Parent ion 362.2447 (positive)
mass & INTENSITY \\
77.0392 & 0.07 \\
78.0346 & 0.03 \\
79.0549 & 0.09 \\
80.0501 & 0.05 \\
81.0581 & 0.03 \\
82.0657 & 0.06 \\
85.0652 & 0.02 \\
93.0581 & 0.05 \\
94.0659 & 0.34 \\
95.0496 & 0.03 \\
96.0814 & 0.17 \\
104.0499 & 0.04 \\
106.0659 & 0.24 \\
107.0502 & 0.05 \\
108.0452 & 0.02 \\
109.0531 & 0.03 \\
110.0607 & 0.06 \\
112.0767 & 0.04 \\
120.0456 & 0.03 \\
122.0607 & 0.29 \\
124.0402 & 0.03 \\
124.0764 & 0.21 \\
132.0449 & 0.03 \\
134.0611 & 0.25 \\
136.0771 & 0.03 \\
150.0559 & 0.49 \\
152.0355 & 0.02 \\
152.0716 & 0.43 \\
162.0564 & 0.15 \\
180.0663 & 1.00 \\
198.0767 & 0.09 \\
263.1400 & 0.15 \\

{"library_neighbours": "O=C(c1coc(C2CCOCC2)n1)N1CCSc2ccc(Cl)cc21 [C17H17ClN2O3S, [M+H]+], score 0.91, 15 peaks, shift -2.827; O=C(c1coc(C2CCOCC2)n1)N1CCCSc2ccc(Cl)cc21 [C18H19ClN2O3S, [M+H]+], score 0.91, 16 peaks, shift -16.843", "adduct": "[M+H]+", "neutral_mass": "361.2365", "candidate_formulas": "C20H31N3O3 (+2.4 ppm), C19H36ClNO3 (-2.6 ppm), C14H32N7O2P (+5.3 ppm); 21 CHNOPSFCl formulas within 10 ppm", "formula": "C20H31N3O3", "groups": "amide; tertiary amine; piperidine; pyrrolidine", "smiles": "C1CCC(N2C(C)CCC2C)CN1C(=O)c1coc(C2CCOCC2)n1", "instrument": "Bruker timsTOF Pro 2", "collision_energy": "60 eV", "ccs": "192.3"}
